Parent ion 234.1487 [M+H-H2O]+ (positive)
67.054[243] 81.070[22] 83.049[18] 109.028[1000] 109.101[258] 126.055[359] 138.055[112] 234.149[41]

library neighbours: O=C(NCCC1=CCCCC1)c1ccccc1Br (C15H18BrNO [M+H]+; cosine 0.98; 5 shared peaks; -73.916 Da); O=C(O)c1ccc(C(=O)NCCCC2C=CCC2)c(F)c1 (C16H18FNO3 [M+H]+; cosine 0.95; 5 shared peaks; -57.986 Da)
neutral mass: 251.1521
formula: C14H21NO3
fragments: 138.055 C7H8NO2+, 126.055 C6H8NO2+, 109.101 C8H13+, 109.028 C6H5O2+, 67.054 C5H7+
groups: amide, alcohol, furan
smiles: O=C(NCC1(O)CCCCCC1)c1ccc(C)o1
instrument: Orbitrap ID-X
collision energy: NCE 30%
